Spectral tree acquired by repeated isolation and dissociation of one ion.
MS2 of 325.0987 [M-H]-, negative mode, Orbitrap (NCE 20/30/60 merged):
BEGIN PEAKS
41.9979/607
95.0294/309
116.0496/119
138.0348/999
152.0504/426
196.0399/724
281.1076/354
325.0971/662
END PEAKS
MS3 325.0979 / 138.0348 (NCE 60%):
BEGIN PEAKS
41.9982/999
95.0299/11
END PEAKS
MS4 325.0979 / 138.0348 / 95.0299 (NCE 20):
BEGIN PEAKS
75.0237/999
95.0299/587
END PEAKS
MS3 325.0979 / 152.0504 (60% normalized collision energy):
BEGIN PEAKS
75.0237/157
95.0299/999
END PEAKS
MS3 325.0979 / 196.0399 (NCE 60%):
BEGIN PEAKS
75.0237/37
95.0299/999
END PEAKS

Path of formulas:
C18H14FN2O3-, minus C8H10FNO3 gives C10H4N-
C18H14FN2O3-, minus C7H8FNO3 gives C11H6N-
C18H14FN2O3-, minus C6H8FNO gives C12H6NO2-
1. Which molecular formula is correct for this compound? C18H15FN2O3
2. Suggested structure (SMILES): O=C(NC(Cc1c[nH]c2ccccc12)C(=O)O)c1ccc(F)cc1
